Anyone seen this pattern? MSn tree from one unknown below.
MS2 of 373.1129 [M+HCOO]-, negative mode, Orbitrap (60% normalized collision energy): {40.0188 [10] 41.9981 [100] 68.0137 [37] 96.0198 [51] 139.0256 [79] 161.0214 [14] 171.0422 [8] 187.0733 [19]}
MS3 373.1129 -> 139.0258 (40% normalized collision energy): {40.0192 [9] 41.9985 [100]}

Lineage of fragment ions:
C15H16F3N4O4- -(C11H13F3O2)-> C4H3N4O2-
Question: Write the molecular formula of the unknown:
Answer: C14H15F3N4O2
Question: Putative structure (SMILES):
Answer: CC(C)(C(=O)NCc1n[nH]c(=O)[nH]1)c1cccc(C(F)(F)F)c1
